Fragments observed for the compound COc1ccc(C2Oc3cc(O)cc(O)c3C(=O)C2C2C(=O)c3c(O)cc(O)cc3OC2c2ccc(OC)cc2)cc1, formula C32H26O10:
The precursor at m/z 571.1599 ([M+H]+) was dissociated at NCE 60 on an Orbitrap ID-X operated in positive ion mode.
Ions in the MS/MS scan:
Weak, <5%: m/z 123.044; 227.107; 245.082
Medium, 5-30%: m/z 121.065
Strong, >30%: m/z 153.018
